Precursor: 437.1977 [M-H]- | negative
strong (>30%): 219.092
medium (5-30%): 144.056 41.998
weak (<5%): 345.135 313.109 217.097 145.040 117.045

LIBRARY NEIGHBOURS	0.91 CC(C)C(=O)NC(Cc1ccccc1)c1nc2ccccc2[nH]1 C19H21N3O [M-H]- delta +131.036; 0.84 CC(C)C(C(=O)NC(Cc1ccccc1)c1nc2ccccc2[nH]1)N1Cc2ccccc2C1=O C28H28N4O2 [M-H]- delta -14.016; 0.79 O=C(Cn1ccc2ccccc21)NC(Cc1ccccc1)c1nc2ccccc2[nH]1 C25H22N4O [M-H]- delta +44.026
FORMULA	C27H26N4O2
FRAGMENTS	219.092 C15H11N2-, 144.056 C8H6N3-, 41.998 CNO-
GROUPS	amide, methoxy, benzene ring, indole, imidazole
SMILES	COCCn1cc(C(=O)NC(Cc2ccccc2)c2nc3ccccc3[nH]2)c2ccccc21
INSTRUMENT	Orbitrap ID-X
COLLISION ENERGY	NCE 45
